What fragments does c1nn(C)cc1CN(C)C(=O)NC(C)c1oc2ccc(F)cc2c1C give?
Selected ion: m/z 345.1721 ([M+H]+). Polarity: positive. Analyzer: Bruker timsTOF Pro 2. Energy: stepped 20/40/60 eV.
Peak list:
Large, above 30% of base peak: 95.061,177.072 [C11H10FO+],345.173 [C18H22FN4O2+]. Medium, 5-30%: 83.061 [C4H7N2+],109.045 [C7H6F+],149.040 [C9H6FO+],149.077 [C10H10F+],162.048.
CCS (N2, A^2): 174.1
